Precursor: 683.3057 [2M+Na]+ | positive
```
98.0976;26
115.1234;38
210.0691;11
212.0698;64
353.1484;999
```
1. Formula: C18H22N2O4
2. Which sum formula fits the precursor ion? C36H44N4NaO8+
3. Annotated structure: CC(O)(CN1Cc2ccccc2C1=O)C(=O)N1CC(O)(C2CC2)C1
4. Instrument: Bruker timsTOF Pro 2
5. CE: 40 eV
6. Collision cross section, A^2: 254.6
